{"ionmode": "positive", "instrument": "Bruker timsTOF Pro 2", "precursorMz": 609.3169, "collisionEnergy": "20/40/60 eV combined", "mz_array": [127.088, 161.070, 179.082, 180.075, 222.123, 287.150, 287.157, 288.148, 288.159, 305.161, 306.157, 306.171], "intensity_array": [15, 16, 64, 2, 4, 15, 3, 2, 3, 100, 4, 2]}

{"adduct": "[2M+H]+", "formula": "C15H20N4O3", "fragments": "305.161 C15H21N4O3+, 179.082 C9H11N2O2+, 161.070 C9H9N2O+", "rdbe": "8", "smiles": "Cc1cc(CN(C)C(=O)c2n[nH]c3c2CC(C)OC3C)no1"}
